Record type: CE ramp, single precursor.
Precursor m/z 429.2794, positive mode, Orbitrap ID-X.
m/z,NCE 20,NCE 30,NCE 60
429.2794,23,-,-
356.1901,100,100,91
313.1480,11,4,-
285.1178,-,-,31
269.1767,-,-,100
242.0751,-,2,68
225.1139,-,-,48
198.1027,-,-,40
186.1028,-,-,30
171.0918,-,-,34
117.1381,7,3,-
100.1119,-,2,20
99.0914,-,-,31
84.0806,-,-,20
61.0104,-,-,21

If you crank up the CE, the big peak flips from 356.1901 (C19H26N5S+) to 269.1767 (C16H21N4+).
Adduct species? [M+H]+. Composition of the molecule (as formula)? C23H36N6S. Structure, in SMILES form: CCN(CC)CCNC(=S)Nc1ccc2nc(N3CCN(CC)CC3)cc(C)c2c1. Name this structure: D-I03.
